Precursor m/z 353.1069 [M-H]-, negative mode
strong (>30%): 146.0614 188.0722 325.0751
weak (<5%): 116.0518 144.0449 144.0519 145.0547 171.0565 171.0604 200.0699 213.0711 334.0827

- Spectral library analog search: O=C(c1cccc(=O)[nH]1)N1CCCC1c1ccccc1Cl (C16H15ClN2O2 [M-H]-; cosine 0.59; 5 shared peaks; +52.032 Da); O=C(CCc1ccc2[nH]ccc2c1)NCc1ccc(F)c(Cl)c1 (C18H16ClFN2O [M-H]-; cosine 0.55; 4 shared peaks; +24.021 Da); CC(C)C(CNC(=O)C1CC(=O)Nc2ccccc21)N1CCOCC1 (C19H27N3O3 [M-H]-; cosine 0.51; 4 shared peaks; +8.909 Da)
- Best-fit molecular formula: C20H19ClN2O2
- Which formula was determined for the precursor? C20H18ClN2O2-
- Can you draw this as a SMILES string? O=C1CCc2cc(C(=O)NC3(c4ccc(Cl)cc4)CCC3)ccc2N1
- Instrument: Bruker timsTOF Pro 2
- Collision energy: 40 eV
- CCS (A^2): 192.7
